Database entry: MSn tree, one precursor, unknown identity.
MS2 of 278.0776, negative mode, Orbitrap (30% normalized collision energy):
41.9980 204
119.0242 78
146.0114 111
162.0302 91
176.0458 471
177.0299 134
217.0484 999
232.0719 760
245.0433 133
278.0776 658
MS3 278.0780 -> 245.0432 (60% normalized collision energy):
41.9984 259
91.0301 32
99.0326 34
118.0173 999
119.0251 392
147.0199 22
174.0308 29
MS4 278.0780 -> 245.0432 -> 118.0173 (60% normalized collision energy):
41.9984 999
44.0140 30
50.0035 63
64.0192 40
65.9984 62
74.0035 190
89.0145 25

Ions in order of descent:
C12H12N3O5- -(CH5O)-> C11H7N3O4- -(C5H5NO3)-> C6H2N2O-
ADDUCT	[M-H]-
FORMULA	C12H13N3O5
SMILES	Cc1noc2ncc(C(=O)NCC(C)(O)C(=O)O)cc12
